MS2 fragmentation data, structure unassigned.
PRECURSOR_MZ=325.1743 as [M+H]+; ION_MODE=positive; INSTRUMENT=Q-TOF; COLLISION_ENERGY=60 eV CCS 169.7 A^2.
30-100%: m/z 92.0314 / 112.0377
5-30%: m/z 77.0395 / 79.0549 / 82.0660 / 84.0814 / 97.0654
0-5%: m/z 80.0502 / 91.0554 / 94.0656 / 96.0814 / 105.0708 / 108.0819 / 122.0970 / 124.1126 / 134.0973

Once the [M+H]+ adduct is accounted for, M = 325.1743 - 1.0073 = 324.1670 Da.
formula_candidates=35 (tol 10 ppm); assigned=C14H23F3N2O3; error=+2.9 ppm; rdbe=3
Annotated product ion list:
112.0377 C3H5F3N+, loss of C11H19NO3
97.0654 C6H9O+, loss of C8H15F3N2O2
92.0314 C3H4F2N+, loss of C11H20FNO3
84.0814 C5H10N+, loss of C9H14F3NO3
82.0660 C5H8N+, loss of C9H16F3NO3
Product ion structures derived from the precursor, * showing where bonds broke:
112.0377 *CNCC(F)(F)F
97.0654 *CC1(*)CCCOC1
Taken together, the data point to CC1(C)CN(C(=O)CNCC(F)(F)F)CC2(CCCOC2)O1 (C14H23F3N2O3).
